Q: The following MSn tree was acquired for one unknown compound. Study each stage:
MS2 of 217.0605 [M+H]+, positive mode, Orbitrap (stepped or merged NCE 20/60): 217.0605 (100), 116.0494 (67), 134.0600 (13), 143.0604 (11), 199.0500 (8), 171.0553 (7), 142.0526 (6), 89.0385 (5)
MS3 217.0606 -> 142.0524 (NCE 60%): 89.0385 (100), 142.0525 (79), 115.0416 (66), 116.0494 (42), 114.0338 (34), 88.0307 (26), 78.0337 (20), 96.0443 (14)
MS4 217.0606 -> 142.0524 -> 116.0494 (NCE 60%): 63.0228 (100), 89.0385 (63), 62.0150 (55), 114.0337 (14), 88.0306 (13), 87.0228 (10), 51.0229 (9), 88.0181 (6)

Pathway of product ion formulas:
C11H9N2O3+ -(C2H3O3)-> C9H6N2+ -(CN)-> C8H6N+
Question: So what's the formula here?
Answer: C11H8N2O3
Question: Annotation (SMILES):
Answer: O=C(O)c1ccc(-c2ccccn2)[nH]c1=O
